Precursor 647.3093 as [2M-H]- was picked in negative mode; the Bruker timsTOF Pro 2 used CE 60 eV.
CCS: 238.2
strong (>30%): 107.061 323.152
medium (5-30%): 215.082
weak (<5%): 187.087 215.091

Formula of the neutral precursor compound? C18H20N4O2
Which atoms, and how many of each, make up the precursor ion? C36H39N8O4-
For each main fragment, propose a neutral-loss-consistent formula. 323.152 C18H19N4O2-; 215.082 C12H11N2O2-; 107.061 C6H7N2-
What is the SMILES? O=C(NCc1cccc(N2CCCC2=O)c1)c1cc(C2CC2)[nH]n1
